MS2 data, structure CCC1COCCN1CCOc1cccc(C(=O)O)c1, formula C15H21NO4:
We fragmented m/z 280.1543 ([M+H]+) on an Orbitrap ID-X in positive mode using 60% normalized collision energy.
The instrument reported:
30-100%: 42.034 [C2H4N+],70.065 [C4H8N+],86.060 [C4H8NO+] | 5-30%: 44.049 [C2H6N+],55.054 [C4H7+],56.049 [C3H6N+],65.038 [C5H5+],91.054 [C7H7+],95.049 [C6H7O+],100.075 [C5H10NO+],103.054 [C8H7+],121.028 [C7H5O2+]
